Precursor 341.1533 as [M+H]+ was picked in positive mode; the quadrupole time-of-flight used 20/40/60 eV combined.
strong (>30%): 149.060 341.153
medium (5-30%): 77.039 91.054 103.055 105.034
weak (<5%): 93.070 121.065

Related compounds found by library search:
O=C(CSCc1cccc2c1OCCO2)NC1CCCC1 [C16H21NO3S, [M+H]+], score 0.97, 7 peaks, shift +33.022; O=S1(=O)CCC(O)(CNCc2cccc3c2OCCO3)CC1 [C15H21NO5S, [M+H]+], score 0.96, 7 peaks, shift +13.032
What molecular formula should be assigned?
C16H24N2O4S
Assigned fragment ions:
149.060 C9H9O2+, 121.065 C8H9O+, 105.034 C7H5O+, 103.055 C8H7+, 93.070 C7H9+, 91.054 C7H7+, 77.039 C6H5+
Present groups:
tertiary amine; sulfonamide; benzene ring; piperidine
Translate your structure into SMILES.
CS(=O)(=O)NCC1CCCN(Cc2cccc3c2OCCO3)C1
Library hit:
N-({1-[(2,3-dihydro-1,4-benzodioxin-5-yl)methyl]piperidin-3-yl}methyl)methanesulfonamide
